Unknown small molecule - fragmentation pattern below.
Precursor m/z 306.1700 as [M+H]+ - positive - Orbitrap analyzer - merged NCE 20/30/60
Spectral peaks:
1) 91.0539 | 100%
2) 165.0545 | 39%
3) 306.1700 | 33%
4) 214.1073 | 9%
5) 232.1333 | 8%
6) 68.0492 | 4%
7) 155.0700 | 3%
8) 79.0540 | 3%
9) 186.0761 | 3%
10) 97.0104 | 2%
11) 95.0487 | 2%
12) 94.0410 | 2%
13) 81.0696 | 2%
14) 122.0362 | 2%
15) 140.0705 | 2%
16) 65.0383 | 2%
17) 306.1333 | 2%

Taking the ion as [M+H]+, the neutral mass is 306.1700 - 1.0073 = 305.1627 Da.
For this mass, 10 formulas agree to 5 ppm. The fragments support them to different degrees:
C17H23NO4 +0.1 ppm, 98%
C15H25F2NOS +0.8 ppm, 92%
C10H23N7O2S -2.2 ppm, 65%
C11H24N5O3P +3.4 ppm, 70%
Second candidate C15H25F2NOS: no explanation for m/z 232.1333. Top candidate C17H23NO4: C14H18NO2+.
Record: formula C17H23NO4; mass accuracy +0.1 ppm; RDBE 7; chosen by fragment support.
Diagnostic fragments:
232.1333 C14H18NO2+, loss of C3H6O2 (methyl acetate or propionic acid)
214.1073 C10H16NO4+, loss of toluene (C7H8)
165.0545 C9H9O3+, loss of C8H15NO
91.0539 C7H7+, loss of C10H17NO4; benzyl/tropylium
68.0492 C4H6N+, loss of C13H18O4
Fragment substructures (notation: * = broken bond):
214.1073 *N1C(C(=O)OCC)CCC1C(=O)OCC
91.0539 *Cc1ccccc1
To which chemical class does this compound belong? Organic acids and derivatives > Carboxylic acids and derivatives
Structure: C1(C(=O)OCC)CCC(C(=O)OCC)N1Cc1ccccc1 (C17H23NO4).
